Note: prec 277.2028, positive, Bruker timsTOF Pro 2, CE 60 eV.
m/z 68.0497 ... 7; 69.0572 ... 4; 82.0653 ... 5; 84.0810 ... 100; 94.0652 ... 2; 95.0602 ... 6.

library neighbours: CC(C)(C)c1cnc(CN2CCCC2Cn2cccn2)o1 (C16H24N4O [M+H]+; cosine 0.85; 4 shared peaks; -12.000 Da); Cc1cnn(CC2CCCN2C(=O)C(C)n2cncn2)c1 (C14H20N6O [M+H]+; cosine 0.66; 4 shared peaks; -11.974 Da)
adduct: [M+H]+
formula: C15H24N4O
fragments: 95.0602 C5H7N2+, 84.0810 C5H10N+, 68.0497 C4H6N+
groups: amide, tertiary amine, pyrrolidine, pyrazole
smiles: Cc1cnn(CC2CCCN2C(=O)CN(C)C2CC2)c1
